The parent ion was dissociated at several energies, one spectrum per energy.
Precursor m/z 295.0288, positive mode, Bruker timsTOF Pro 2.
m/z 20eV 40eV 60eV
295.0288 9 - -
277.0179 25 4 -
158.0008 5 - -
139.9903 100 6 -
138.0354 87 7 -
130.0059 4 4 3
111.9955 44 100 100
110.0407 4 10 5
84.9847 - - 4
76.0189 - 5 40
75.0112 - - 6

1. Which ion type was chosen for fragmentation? [M+H]+
2. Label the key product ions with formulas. 277.0179 C13H7ClFN2O2+, 139.9903 C6H3ClNO+, 138.0354 C7H5FNO+, 110.0407 C6H5FN+
3. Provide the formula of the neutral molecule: C13H8ClFN2O3
4. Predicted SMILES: O=C(O)c1ccc(F)c(NC(=O)c2ccc(Cl)cn2)c1
